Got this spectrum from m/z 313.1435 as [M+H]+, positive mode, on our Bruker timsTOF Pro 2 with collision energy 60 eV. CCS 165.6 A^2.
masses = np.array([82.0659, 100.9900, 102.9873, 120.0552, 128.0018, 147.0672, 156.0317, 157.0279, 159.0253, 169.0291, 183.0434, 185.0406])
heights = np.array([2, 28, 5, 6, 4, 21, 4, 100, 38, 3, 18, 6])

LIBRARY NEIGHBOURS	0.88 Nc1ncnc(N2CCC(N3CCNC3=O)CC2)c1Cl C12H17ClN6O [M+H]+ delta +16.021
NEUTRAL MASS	312.1353
CANDIDATE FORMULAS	C14H21ClN4O2 (+2.9 ppm), C16H21FO5 (-3.5 ppm), C20H16N4 (-4.1 ppm), C10H25N4O3PS (-7.3 ppm), C15H16N6O2 (+8.8 ppm); 40 CHNOPSFCl formulas within 10 ppm
FORMULA	C14H21ClN4O2
FRAGMENTS	183.0434 C7H8ClN4+; 157.0279 C5H6ClN4+; 147.0672 C7H7N4+; 128.0018 C4H3ClN3+; 120.0552 C6H6N3+
SMILES	Nc1ncnc(N2CCC(OCC3CCCO3)CC2)c1Cl
NAME	5-chloro-6-{4-[(oxolan-2-yl)methoxy]piperidin-1-yl}pyrimidin-4-amine
